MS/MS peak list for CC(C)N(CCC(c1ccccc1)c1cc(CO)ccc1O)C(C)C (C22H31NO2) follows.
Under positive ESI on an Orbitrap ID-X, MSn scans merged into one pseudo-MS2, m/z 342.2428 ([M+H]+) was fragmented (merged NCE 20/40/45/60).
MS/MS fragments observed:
91.054:25 133.065:13 152.062:28 165.070:38 167.085:23 195.080:72 223.112:100 342.242:93
